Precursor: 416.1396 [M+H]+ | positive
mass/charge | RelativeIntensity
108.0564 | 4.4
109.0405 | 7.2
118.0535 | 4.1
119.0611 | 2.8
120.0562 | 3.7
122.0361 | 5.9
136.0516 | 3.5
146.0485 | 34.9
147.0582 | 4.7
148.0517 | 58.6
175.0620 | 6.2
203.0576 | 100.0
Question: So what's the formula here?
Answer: C19H21N5O4S
Question: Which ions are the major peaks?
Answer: 203.0576 C9H7N4O2+; 175.0620 C8H7N4O+; 122.0361 C5H4N3O+; 109.0405 C5H5N2O+; 108.0564 C5H6N3+
Question: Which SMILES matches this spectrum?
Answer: CCC(CS(=O)(=O)c1ccccc1)NC(=O)c1cnn(-c2ccc(=O)[nH]n2)c1C
Question: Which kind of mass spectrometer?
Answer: Bruker timsTOF Pro 2
Question: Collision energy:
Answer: 60 eV
Question: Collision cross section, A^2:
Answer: 203.2
